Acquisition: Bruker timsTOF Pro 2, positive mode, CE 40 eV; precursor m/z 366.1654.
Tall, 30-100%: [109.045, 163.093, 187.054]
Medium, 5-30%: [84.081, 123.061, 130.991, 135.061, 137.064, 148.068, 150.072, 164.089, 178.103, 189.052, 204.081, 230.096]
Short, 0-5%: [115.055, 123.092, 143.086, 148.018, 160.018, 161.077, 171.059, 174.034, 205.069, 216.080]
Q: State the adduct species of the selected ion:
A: [M+H]+
Q: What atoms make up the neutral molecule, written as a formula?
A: C18H24FN3O2S
Q: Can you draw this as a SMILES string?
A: CC(C)Cn1cnc(S(=O)(=O)N2CC(c3ccc(F)cc3)CC2C)c1
Q: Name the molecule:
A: 4-{[4-(4-fluorophenyl)-2-methylpyrrolidin-1-yl]sulfonyl}-1-(2-methylpropyl)-1H-imidazole
